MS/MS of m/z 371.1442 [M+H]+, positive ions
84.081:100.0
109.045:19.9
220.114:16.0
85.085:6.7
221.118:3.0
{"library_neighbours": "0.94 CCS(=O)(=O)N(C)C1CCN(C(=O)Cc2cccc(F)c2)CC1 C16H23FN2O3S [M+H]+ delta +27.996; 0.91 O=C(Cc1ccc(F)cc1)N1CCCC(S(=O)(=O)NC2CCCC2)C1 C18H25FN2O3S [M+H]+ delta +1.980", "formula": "C17H23FN2O4S", "precursor_ion": "C17H24FN2O4S+", "diagnostic_ions": "109.045 = fluorobenzyl; 84.081 = tetrahydropyridinium (piperidine type)", "smiles": "O=C(Cc1cccc(F)c1)N1CCCC(S(=O)(=O)N2CCOCC2)C1", "name": "2-(3-fluorophenyl)-1-[3-(morpholine-4-sulfonyl)piperidin-1-yl]ethan-1-one", "instrument": "Bruker timsTOF Pro 2", "collision_energy": "40 eV", "ccs": "181.7"}
